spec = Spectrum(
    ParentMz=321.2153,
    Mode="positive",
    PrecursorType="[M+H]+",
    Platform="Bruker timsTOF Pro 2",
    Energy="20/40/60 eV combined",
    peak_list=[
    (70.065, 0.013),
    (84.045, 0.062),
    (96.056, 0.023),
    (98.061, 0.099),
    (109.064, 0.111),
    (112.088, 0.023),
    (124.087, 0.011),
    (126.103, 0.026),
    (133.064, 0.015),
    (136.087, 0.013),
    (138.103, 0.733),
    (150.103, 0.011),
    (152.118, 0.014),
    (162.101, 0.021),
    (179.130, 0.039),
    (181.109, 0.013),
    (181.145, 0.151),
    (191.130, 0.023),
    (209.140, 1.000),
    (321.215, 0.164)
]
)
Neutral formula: C14H24N8O
Candidate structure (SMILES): CCCc1n[nH]c(C2CN(Cc3nnnn3CCC)CCO2)n1
Name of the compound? 4-[(1-propyl-1H-1,2,3,4-tetrazol-5-yl)methyl]-2-(3-propyl-1H-1,2,4-triazol-5-yl)morpholine
